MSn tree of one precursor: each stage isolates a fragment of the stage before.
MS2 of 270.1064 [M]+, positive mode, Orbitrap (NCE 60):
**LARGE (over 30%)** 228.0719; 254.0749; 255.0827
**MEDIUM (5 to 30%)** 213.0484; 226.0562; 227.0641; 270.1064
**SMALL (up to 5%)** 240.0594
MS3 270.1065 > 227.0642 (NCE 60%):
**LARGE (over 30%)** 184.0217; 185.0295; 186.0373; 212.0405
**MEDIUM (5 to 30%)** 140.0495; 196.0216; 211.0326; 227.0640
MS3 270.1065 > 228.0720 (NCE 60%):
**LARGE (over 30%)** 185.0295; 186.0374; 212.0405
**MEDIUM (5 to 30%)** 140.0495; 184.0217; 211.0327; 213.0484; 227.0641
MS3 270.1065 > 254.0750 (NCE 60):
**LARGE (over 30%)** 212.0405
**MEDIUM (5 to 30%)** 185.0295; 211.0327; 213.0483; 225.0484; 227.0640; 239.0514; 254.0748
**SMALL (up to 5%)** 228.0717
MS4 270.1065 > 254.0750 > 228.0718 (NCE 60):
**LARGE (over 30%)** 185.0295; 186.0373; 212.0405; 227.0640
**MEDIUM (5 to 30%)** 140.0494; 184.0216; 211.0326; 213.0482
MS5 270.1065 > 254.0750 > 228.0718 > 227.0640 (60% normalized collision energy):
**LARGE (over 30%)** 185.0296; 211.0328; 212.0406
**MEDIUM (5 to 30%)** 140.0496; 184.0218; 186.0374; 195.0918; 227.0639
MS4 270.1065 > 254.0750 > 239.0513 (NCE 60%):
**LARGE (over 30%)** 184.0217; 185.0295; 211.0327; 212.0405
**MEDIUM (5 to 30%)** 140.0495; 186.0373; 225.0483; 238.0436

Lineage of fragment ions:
C15H16N3S+ -(C2H5N)-> C13H11N2S+
C15H16N3S+ -(C2H4N)-> C13H12N2S+
C15H16N3S+ -(CH4)-> C14H12N3S+ -(CN)-> C13H12N2S+ -(H)-> C13H11N2S+
C15H16N3S+ -(CH4)-> C14H12N3S+ -(CH3)-> C13H9N3S+
Elemental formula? C15H16N3S+
SMILES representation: CNc1ccc2nc3ccc(=[N+](C)C)cc-3sc2c1
